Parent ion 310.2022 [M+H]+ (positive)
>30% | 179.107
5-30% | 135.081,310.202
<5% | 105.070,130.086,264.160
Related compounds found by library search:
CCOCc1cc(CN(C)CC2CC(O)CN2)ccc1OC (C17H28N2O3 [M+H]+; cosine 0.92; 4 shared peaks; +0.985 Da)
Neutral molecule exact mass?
309.1940
Formula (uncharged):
C17H27NO4
Parent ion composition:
C17H28NO4+
Key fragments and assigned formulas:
179.107 C11H15O2+, 135.081 C9H11O+
Number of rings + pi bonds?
5
Top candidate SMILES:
CCOCc1cc(CN2CC(OC)CC2CO)ccc1OC
Instrument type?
Bruker timsTOF Pro 2
Collision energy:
20 eV
Collision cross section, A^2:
173.9
